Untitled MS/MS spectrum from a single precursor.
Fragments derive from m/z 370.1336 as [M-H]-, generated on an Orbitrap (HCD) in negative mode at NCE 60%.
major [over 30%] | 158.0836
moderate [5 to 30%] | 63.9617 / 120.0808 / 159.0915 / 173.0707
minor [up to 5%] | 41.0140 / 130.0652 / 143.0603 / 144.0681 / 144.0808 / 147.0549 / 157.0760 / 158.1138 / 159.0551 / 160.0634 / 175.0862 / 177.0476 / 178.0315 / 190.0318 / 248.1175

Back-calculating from [M-H]-, 370.1336 + 1.0073 yields a neutral mass of 371.1409 Da.
Entry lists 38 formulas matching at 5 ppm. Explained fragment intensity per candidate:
C18H21N5O2S -1.9 ppm, 99%
C20H22ClN3O2 +2.2 ppm, 92%
C19H22N3O3P +2.7 ppm, 92%
m/z 63.9617 fits O2S- from C18H21N5O2S but has no sub-formula in C20H22ClN3O2.
Given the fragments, C18H21N5O2S is the most plausible formula (-1.9 ppm; RDBE 11).
Peak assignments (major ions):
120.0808 C8H10N-, loss of C10H10N4O2S
63.9617 O2S-, loss of C18H20N5
Structural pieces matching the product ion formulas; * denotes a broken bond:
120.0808 *Nc1c(C)cccc1C
What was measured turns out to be Cc1cccc(C)c1NS(=O)(=O)c1c(C)cc(C)c(-n2cnnn2)c1C, i.e. C18H21N5O2S.
